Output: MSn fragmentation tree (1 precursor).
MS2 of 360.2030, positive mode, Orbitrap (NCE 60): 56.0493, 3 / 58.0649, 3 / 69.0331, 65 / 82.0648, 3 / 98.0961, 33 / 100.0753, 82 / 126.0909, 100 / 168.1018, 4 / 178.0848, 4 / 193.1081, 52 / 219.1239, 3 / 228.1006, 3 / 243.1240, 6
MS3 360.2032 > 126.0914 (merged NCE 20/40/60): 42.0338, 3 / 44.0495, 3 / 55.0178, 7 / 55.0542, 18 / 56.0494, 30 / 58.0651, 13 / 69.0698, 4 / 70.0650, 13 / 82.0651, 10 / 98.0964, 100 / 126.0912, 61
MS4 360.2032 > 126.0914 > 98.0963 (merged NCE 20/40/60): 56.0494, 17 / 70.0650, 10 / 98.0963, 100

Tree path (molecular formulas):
C18H26N5O3+ -(C11H14N4O2)-> C7H12NO+ -(CO)-> C6H12N+
- Precursor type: [M+H]+
- So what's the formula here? C18H25N5O3
- Structure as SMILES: Cc1cc2c(c(NC(=O)CC(C)N3CCCCC3=O)nn2C)c(=O)n1C
